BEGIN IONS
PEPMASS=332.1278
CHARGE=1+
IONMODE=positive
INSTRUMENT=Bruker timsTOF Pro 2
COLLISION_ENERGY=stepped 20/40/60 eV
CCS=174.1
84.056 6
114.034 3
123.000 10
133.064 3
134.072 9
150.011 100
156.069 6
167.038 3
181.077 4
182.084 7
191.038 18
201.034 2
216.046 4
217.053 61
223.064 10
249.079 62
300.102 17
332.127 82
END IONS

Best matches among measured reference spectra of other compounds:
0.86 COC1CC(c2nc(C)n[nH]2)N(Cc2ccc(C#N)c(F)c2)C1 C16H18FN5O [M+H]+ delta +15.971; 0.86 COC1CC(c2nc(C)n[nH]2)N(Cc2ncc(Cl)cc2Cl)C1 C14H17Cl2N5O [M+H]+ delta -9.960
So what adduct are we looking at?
[M+H]+
Exact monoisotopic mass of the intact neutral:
331.1200
Predicted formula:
C16H18ClN5O
Major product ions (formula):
300.102 C15H15ClN5+; 249.079 C13H14ClN2O+; 217.053 C12H10ClN2+; 191.038 C10H8ClN2+; 150.011 C8H5ClN+
Neutral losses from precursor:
CH4O (methanol) to 300.102
Substructures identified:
methoxy, tertiary amine, nitrile, benzene ring, pyrrolidine, aryl chloride
Inferred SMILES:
COC1CC(c2nc(C)n[nH]2)N(Cc2ccc(Cl)cc2C#N)C1
